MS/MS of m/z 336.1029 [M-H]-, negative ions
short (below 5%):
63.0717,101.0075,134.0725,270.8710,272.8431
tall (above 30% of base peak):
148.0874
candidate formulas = C15H17ClFN5O (-1.2 ppm), C10H17F2N7O2S (-9.1 ppm), C11H23Cl2F2N3O2 (-10.0 ppm); 68 CHNOPSFCl formulas within 10 ppm
formula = C15H17ClFN5O
precursor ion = C15H16ClFN5O-
fragments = 148.0874 C8H10N3-; 134.0725 C7H8N3-
groups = pyridine; aryl fluoride; aryl chloride
smiles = c1(C2CCC(CNc3ncc(Cl)cc3F)O2)nc(C2CC2)n[nH]1
instrument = Bruker timsTOF Pro 2
collision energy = 40 eV
ccs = 192.9
